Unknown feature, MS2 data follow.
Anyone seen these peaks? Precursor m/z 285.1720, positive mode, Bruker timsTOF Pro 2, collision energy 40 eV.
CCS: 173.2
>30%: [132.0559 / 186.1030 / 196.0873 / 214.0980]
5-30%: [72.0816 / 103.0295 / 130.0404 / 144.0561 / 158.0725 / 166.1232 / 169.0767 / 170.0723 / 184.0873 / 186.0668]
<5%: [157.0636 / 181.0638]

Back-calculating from [M+H]+, 285.1720 - 1.0073 yields a neutral mass of 284.1647 Da.
Against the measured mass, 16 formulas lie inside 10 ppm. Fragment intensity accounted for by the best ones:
C8H22ClFN8 +2.6 ppm, 15%
C16H20N4O +3.6 ppm, 90%
C8H24N6O3S +5.9 ppm, 67%
C11H20F4N4 +8.1 ppm, 15%
C9H17FN10 +9.0 ppm, 62%
C16H20N4O is favoured by the fragmentation data (+3.6 ppm; RDBE 9).
Main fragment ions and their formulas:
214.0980 C12H12N3O+, loss of pyrrolidine (C4H9N)
196.0873 C12H10N3+, loss of C4H11NO
186.1030 C11H12N3+, loss of C5H9NO
158.0725 C9H8N3+, loss of C7H13NO
132.0559 C7H6N3+, loss of C9H15NO
Annotation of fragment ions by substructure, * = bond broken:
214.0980 *C(=O)C1CCN(c2ccc(C#N)nc2)CC1
186.1030 *C1CCN(c2ccc(C#N)nc2)CC1
Which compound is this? 5-[4-(pyrrolidine-1-carbonyl)piperidin-1-yl]pyridine-2-carbonitrile, C16H20N4O, SMILES N#Cc1ccc(N2CCC(C(=O)N3CCCC3)CC2)cn1.
